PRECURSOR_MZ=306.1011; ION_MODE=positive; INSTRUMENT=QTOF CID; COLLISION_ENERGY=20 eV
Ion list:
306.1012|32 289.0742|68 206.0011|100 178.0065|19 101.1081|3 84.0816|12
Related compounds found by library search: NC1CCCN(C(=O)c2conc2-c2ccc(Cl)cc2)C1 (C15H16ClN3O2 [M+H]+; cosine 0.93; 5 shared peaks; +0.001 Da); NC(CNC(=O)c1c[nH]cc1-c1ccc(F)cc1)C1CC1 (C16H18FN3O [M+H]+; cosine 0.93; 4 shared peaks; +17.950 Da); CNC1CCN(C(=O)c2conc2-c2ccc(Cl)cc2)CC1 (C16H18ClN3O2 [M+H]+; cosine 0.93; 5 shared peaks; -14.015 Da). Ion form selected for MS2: [M+H]+. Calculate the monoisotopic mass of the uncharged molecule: 305.0931. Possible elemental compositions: C10H13F2N5O4 (+0.9 ppm), C9H20FNO7S (-2.1 ppm), C15H16ClN3O2 (+2.4 ppm), C10H21F2NO3S2 (+2.4 ppm), C11H20N3O3PS (-8.1 ppm); 49 CHNOPSFCl formulas within 10 ppm. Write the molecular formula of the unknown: C15H16ClN3O2. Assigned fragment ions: 289.0742 C15H14ClN2O2+; 206.0011 C10H5ClNO2+; 178.0065 C9H5ClNO+. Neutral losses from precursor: H3N (ammonia) to 289.0742. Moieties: amide, primary amine, benzene ring, piperidine, aryl chloride. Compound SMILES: NC1CCN(C(=O)c2conc2-c2ccc(Cl)cc2)CC1. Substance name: 1-[3-(4-chlorophenyl)-1,2-oxazole-4-carbonyl]piperidin-4-amine.
